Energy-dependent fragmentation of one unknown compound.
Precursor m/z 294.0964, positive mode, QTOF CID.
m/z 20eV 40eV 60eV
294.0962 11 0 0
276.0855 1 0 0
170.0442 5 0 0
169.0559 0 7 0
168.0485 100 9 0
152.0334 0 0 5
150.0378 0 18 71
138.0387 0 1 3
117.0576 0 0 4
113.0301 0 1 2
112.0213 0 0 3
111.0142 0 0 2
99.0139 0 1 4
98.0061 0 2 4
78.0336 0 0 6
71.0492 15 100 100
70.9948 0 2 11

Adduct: [M+H]+
Fragments: 71.0492 C4H7O+
Formula: C15H16FNO2S
Smiles: Cc1ccc(OCc2csc(C3CCCO3)n2)cc1F
